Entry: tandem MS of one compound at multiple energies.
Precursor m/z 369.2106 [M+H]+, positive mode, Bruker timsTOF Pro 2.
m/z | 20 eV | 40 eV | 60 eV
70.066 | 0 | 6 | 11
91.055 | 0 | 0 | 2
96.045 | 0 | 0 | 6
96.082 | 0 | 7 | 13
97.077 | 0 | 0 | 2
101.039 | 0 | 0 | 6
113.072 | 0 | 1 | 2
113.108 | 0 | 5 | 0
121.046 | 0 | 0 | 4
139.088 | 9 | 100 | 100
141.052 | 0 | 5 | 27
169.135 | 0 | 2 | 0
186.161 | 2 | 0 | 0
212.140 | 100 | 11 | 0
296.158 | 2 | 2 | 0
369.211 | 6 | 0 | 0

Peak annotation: 212.140 C10H18N3O2+, 141.052 C8H7F2+, 96.082 C6H10N+, 70.066 C4H8N+. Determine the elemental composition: C18H26F2N4O2. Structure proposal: CC(NC(=O)NC1CCN(CC(=O)N(C)C)CC1)c1ccc(F)c(F)c1.
